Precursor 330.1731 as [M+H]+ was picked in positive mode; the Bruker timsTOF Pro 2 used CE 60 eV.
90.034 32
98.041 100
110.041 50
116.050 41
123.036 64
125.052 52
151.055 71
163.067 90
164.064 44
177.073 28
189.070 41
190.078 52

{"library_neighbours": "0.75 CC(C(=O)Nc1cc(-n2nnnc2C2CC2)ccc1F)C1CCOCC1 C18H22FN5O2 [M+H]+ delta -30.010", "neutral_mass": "329.1652", "candidate_formulas": "C17H20FN5O (+1.9 ppm), C12H29ClN3O3P (+7.0 ppm), C14H30ClFNO2P (-8.7 ppm); 34 CHNOPSFCl formulas within 10 ppm", "formula": "C17H20FN5O", "name": "3-cyclopropyl-N-[5-(5-cyclopropyl-1H-1,2,3,4-tetrazol-1-yl)-2-fluorophenyl]butanamide", "smiles": "CC(CC(=O)Nc1cc(-n2nnnc2C2CC2)ccc1F)C1CC1"}
